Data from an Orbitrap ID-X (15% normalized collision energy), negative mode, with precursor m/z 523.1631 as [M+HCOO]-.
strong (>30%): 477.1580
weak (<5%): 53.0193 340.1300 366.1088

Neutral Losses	CH2O2 (formic acid from the adduct) to 477.1580
Formula	C25H23FN4O5
Smiles	COc1ccc(CCn2c(=O)c3ncccc3n(CC(=O)Nc3ccc(F)cc3)c2=O)cc1OC
